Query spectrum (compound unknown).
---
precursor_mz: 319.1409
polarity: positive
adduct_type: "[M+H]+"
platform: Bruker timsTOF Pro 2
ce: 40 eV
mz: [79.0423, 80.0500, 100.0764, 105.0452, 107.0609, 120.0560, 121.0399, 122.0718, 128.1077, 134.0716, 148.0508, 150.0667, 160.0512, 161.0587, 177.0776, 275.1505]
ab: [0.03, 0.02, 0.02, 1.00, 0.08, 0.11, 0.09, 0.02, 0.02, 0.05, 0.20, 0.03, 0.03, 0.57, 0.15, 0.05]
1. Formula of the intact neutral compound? C15H18N4O4
2. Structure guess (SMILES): CC(C)(C)C(C(=O)O)C(=O)NCc1nc(-c2ccncc2)no1
